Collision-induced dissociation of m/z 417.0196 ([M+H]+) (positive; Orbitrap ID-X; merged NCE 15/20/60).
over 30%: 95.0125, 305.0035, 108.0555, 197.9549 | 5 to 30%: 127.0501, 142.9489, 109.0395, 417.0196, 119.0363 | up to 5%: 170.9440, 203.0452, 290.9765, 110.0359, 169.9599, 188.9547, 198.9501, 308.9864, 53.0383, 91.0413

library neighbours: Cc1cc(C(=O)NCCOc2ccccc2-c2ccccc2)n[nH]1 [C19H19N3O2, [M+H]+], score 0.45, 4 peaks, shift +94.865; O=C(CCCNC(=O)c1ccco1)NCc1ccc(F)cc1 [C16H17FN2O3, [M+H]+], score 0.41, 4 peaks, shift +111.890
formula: C17H13BrN4O4
fragments: 305.0035 C12H10BrN4O+; 197.9549 C7H5BrNO+; 142.9489 C5H4Br+; 108.0555 C5H6N3+; 95.0125 C5H3O2+
smiles: c1(OC(=O)c2ccco2)ccc(Br)cc1C=NNC(=O)c1cc(C)[nH]n1
